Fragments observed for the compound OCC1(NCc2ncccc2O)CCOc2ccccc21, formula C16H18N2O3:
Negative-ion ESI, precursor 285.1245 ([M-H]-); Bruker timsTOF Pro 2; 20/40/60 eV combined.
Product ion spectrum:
strong (>30%): 107.0379 121.0416 123.0570 255.1145 285.1248
medium (5-30%): 93.0350 94.0303 108.0455 118.0301 119.0256 120.0458 145.0657 148.0773
weak (<5%): 133.0658
CCS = 164.9
